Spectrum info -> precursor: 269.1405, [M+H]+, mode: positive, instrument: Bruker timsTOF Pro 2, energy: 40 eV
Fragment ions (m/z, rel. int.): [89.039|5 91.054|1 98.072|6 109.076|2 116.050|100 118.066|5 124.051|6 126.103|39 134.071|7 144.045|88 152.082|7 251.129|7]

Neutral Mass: 268.1324
Precursor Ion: C15H17N4O+
Fragments: 251.129 C15H15N4+, 152.082 C7H10N3O+, 144.045 C9H6NO+, 134.071 C7H8N3+, 126.103 C6H12N3+, 124.051 C5H6N3O+, 116.050 C8H6N+, 98.072 C4H8N3+
Neutral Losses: H2O (water) to 251.129
Formula: C15H16N4O
Rdbe: 10
Groups: amide, benzene ring, indole, pyrazole
Smiles: c1c[nH]c2c(C(=O)Nc3n[nH]c(CC)c3C)cccc12
